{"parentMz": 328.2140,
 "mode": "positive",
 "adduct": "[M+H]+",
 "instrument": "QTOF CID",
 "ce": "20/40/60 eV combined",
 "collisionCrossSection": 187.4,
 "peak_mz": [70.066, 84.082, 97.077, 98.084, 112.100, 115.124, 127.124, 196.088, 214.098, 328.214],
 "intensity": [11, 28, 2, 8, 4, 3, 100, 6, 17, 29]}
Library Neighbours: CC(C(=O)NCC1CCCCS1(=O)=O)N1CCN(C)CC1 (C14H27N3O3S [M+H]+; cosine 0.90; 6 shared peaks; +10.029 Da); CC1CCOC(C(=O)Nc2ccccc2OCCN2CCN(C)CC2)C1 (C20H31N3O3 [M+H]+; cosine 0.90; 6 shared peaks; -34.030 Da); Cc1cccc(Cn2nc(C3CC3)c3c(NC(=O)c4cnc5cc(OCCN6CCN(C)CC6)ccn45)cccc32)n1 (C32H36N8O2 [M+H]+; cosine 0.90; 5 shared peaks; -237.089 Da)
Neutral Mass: 327.2059
Formula: C18H25N5O
Smiles: CCN1CCN(CCC(=O)Nc2ccn(-c3ccccc3)n2)CC1
